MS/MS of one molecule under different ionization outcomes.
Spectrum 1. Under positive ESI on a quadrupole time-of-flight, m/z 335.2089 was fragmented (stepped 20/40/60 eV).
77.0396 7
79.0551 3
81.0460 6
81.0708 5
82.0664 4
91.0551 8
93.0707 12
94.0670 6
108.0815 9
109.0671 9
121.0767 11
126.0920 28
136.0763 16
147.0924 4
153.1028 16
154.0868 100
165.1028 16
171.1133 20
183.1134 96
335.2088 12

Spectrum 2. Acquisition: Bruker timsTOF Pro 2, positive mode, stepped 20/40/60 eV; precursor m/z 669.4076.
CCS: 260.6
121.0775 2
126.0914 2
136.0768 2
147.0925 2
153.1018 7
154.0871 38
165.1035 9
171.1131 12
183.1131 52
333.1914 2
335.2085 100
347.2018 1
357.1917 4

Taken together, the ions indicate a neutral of 334.2016 from 335.2089 as [M+H]+, 334.2002 from 669.4076 as [2M+H]+.
Which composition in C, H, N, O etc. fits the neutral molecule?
C17H26N4O3
Formula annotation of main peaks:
from the [M+H]+ precursor, 183.1134 C9H15N2O2+, 171.1133 C8H15N2O2+, 154.0868 C8H12NO2+, 153.1028 C8H13N2O+, 126.0920 C7H12NO+
Putative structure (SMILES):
O=C(NCC1CCCOC1c1cn[nH]c1)N1CCC2CCC(O)C21
